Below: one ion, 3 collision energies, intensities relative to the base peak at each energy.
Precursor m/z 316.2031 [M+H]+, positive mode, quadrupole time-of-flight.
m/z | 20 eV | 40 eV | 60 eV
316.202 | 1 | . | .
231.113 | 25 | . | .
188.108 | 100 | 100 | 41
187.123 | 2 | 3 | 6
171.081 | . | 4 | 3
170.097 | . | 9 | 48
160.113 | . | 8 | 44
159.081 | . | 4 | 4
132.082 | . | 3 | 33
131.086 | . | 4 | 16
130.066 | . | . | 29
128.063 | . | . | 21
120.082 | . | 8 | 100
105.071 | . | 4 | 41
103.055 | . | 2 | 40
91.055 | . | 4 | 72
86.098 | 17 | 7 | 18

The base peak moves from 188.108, C12H14NO+, at the lowest energy to 120.082, C8H10N+, at the highest.
Question: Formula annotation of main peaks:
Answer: 231.113 C13H15N2O2+; 188.108 C12H14NO+; 170.097 C12H12N+; 160.113 C11H14N+; 132.082 C9H10N+; 131.086 C10H11+; 130.066 C9H8N+; 128.063 C10H8+
Question: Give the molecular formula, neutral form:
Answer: C18H25N3O2
Question: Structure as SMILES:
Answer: CN(C(=O)NC(CN1CCCC1=O)c1ccccc1)C1CCC1
